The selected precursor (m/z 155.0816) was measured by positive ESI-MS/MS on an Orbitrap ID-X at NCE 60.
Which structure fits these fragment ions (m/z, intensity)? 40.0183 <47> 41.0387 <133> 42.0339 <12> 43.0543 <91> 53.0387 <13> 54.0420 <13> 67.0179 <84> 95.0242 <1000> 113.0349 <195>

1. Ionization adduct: [M+H]+
2. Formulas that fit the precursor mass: C7H10N2O2 (+0.6 ppm)
3. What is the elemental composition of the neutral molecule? C7H10N2O2
4. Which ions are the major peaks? 113.0349 C4H5N2O2+, 95.0242 C4H3N2O+, 43.0543 C3H7+, 41.0387 C3H5+
5. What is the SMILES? CC(C)n1ccc(C(=O)O)n1
